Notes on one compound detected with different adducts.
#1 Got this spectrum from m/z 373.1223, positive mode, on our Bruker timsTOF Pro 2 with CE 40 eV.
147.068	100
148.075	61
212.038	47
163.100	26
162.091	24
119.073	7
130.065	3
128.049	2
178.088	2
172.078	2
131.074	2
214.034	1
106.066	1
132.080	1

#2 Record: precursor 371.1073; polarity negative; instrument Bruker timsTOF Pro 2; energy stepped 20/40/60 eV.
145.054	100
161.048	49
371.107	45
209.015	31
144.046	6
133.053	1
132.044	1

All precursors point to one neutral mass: 372.1150 from 373.1223 as [M+H]+; 372.1146 from 371.1073 as [M-H]-.
- Composition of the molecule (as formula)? C19H20N2O4S
- What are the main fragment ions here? from the [M-H]- precursor, 145.054 C9H7NO-, 144.046 C9H6NO-
- Which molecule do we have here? 6-[(6-methoxy-1,2,3,4-tetrahydroquinolin-1-yl)sulfonyl]-1,2,3,4-tetrahydroquinolin-2-one
- Tentative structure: c1cc(OC)cc2c1N(S(=O)(=O)c1ccc3c(c1)CCC(=O)N3)CCC2
